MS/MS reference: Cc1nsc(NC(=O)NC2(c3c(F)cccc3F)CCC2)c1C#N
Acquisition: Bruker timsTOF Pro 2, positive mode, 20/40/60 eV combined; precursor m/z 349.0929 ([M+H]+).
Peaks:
99.0017 : 9, 113.0173 : 4 C4H5N2S+, 127.0360 : 14 C7H5F2+, 140.0284 : 100, 167.0673 : 5 C10H9F2+, 183.0341 : 3 C6H7N4OS+, 349.0935 : 6 C16H15F2N4OS+.
